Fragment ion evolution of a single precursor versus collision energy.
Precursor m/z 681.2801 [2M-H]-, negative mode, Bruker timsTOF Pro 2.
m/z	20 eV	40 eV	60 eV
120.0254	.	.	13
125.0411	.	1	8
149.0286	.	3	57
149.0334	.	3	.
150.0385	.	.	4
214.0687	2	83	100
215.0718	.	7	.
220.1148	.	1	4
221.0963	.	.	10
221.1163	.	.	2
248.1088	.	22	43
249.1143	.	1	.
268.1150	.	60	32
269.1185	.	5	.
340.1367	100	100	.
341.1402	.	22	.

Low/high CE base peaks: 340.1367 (C17H20F2NO4-) / 214.0687 (C10H10F2NO2-).
- Give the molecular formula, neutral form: C17H21F2NO4
- SMILES: O=C(O)CCN(Cc1cccc(F)c1F)C(=O)CC1CCOCC1
